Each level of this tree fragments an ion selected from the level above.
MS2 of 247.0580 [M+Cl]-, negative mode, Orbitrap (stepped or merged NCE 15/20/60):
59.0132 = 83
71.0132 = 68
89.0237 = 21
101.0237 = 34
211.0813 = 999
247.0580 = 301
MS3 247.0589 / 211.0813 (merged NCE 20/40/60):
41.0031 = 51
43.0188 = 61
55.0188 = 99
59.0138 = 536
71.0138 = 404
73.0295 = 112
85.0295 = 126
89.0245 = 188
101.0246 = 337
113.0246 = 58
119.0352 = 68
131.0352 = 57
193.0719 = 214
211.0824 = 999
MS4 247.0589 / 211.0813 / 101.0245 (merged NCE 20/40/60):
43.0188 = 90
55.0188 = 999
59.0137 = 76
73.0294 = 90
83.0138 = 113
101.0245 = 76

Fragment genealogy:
C7H16ClO7-, minus ClH gives C7H15O7-, minus C3H10O4 gives C4H5O3-
Question: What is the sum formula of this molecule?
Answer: C7H16O7
Question: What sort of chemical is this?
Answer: Organooxygen compounds
Question: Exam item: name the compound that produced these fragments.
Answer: Perseitol
Question: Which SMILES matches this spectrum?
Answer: OCC(O)C(O)C(O)C(O)C(O)CO
